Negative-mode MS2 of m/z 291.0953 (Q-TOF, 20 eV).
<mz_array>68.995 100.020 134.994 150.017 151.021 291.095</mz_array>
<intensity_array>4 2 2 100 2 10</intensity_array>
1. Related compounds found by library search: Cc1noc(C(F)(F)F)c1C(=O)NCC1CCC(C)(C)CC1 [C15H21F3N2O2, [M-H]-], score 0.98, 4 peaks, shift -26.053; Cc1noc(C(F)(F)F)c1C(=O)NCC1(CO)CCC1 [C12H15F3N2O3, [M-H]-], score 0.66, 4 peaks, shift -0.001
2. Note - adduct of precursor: [M-H]-
3. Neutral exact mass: 292.1035
4. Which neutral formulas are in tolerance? C12H18ClF5 (+2.9 ppm), C12H15F3N2O3 (-3.1 ppm), C8H19F3N4S2 (+7.7 ppm); 39 CHNOPSFCl formulas within 10 ppm
5. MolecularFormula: C12H15F3N2O3
6. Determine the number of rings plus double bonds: 5
7. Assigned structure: Cc1noc(C(F)(F)F)c1C(=O)NCC1(C)CCOC1
